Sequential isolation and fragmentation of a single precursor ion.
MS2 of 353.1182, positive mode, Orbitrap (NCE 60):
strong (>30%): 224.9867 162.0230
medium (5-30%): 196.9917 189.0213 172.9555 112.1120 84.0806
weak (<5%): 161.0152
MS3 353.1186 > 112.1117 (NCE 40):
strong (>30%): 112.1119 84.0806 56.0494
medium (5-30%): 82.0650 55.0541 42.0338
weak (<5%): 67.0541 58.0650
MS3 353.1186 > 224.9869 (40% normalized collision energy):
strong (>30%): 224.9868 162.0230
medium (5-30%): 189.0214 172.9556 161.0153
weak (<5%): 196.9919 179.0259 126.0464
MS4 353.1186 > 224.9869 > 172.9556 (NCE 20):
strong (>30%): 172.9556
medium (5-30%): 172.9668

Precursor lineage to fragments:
C18H23Cl2N2O+ -(C11H9Cl2NO)-> C7H14N+
C18H23Cl2N2O+ -(C7H16N2)-> C11H7Cl2O+ -(C4H4)-> C7H3Cl2O+
Name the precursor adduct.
[M+H]+
Chemical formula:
C18H22Cl2N2O
Any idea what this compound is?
1-[5-(2,5-dichlorophenyl)furan-2-yl]-N-[(1-ethylpyrrolidin-2-yl)methyl]methanamine
Annotation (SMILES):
C(NCc1ccc(-c2cc(Cl)ccc2Cl)o1)C1CCCN1CC
